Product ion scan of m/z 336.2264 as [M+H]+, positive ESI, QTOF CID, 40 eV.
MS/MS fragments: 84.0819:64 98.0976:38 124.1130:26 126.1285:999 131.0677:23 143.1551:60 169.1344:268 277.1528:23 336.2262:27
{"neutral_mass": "335.2184", "precursor_ion": "C16H29F3N3O+", "fragments": "169.1344 C9H17N2O+; 126.1285 C8H16N+; 84.0819 C5H10N+", "diagnostic_ions": "84.0819 = tetrahydropyridinium (piperidine type)", "formula": "C16H28F3N3O", "rdbe": "3", "groups": "tertiary amine, urea, piperidine, trifluoromethyl", "name": "3-(1-propylpiperidin-4-yl)-1-[3-(trifluoromethyl)cyclohexyl]urea", "smiles": "CCCN1CCC(NC(=O)NC2CCCC(C(F)(F)F)C2)CC1"}
